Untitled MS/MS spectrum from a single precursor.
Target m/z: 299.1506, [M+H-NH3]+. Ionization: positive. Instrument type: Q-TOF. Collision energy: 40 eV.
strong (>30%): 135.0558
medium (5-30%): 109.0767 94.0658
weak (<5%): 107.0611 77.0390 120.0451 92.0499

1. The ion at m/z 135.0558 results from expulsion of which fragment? C9H12N2O
2. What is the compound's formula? C16H21N5O2
3. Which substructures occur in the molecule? amide; methoxy; tertiary amine; pyridine; pyrrolidine; pyrazole
4. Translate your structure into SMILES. Cn1cc(C2CN(Cc3ccc(OC)nc3)CC2C(N)=O)cn1
